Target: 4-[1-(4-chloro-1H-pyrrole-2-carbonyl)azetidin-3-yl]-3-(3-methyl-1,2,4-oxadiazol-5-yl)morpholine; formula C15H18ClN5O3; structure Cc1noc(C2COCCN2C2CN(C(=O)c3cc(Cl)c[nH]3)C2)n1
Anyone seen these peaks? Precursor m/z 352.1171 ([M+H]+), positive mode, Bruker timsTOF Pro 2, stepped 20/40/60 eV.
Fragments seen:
mz,RelativeIntensity
82.029,10
86.061,3
99.056,6
99.995,9
100.076,7
124.076,2
127.006,3
127.990,100
157.016,4
167.082,6
184.109,8
208.109,6
226.038,66
268.086,5
311.091,58
352.118,15
